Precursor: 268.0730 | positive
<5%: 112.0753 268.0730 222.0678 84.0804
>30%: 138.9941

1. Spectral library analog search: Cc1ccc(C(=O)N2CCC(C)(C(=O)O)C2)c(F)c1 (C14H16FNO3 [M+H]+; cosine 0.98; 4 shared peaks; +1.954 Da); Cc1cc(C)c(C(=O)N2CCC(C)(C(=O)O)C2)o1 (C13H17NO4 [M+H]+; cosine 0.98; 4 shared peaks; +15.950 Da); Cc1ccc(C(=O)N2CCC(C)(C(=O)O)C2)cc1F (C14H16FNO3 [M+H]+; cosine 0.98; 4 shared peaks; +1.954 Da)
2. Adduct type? [M+H]+
3. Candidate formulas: C12H14NO4P (-1.2 ppm), C13H14ClNO3 (-1.9 ppm), C7H15ClN5O2P (+2.0 ppm), C6H13F4N3O2S (-2.8 ppm), C12H6FN7 (-4.3 ppm); 15 CHNOPSFCl formulas within 5 ppm
4. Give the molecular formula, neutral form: C13H14ClNO3
5. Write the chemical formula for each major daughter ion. 138.9941 C7H4ClO+, 112.0753 C6H10NO+
6. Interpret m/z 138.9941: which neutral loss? C6H11NO2
7. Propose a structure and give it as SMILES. O=C(O)C1CCN(C(=O)c2ccc(Cl)cc2)CC1
8. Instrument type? Orbitrap ID-X
9. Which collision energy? 30% (normalized)
